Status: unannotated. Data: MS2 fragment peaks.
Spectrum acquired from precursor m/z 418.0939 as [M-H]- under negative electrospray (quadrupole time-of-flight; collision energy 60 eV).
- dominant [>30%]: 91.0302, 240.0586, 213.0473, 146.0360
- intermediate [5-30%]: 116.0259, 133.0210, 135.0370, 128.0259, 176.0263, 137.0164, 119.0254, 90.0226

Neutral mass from [M-H]-: 418.0939 + 1.0073 = 419.1012 Da.
At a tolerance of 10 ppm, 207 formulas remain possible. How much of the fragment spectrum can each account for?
C16H17N7O5S 0.0 ppm, 100%
C18H14N9O2P +0.9 ppm, 100%
C19H13F4N5O2 +1.5 ppm, 100%
Coverage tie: C19H13F4N5O2 and C16H17N7O5S. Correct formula C19H13F4N5O2, mass error +1.5 ppm, RDBE 14.
Main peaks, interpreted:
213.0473 C12H6FN2O-, loss of C7H6F3N3O
146.0360 C7H4N3O-, loss of C12H8F4N2O
133.0210 C7H2FN2-, loss of C12H10F3N3O2
116.0259 C6H2N3-, loss of C13H10F4N2O2
91.0302 C5H3N2-, loss of C14H9F4N3O2
Each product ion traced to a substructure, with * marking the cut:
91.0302 *c1ccc(C#N)[nH]1
Result: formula C19H13F4N5O2, SMILES FC(F)(F)C1(c2nc(-c3cccc(F)c3)no2)CCN(C(=O)c2ccc(C#N)[nH]2)C1
